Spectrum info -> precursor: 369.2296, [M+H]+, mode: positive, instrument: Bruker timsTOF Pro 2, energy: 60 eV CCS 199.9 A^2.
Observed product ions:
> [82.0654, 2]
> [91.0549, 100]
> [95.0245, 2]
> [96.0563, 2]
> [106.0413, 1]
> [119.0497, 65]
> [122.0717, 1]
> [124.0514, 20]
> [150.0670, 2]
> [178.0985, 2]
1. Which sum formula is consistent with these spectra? C21H28N4O2
2. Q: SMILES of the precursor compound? Cc1ccccc1C(=O)NC1CCN(c2cncc(OCC(C)C)n2)CC1
